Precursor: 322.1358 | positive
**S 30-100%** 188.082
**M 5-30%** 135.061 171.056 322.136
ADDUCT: [M+H]+
CANDIDATE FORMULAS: C10H19N5O7 (+0.2 ppm), C11H18ClF2N7 (+1.5 ppm), C19H16FN3O (+2.4 ppm), C11H23N5O2S2 (-2.5 ppm), C17H21FNO2P (-2.7 ppm); 23 CHNOPSFCl formulas within 5 ppm
FORMULA: C19H16FN3O
PRECURSOR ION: C19H17FN3O+
SMILES: O=C(NC1CCc2ccc(F)cc21)c1cn[nH]c1-c1ccccc1
INSTRUMENT: Orbitrap ID-X
COLLISION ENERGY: NCE 15%
